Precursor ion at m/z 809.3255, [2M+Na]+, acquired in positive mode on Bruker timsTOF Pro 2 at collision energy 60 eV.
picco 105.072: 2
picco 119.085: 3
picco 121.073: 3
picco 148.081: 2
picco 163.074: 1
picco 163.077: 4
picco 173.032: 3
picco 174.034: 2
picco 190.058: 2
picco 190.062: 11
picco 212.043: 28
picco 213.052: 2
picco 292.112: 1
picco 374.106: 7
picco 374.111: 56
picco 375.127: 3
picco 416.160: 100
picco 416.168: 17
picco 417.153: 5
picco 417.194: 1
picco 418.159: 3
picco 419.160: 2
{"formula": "C22H23N3O4", "fragments": "374.111 C19H17N3NaO4+, 212.043 C9H7N3NaO2+, 119.085 C9H11+", "rdbe": "13", "smiles": "Cc1ccc(C(CC(=O)OC(C)C)NC(=O)c2cnc3ccccn3c2=O)cc1"}
